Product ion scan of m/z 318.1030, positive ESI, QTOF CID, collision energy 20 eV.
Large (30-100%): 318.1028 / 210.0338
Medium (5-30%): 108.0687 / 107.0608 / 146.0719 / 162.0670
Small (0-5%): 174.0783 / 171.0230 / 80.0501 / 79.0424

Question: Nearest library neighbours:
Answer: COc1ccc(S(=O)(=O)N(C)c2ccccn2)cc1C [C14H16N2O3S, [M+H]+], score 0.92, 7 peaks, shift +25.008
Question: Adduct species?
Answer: [M+H]+
Question: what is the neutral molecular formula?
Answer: C14H15N5O2S
Question: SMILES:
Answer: Cc1nn(C)c2ncc(S(=O)(=O)N(C)c3ccccn3)cc12
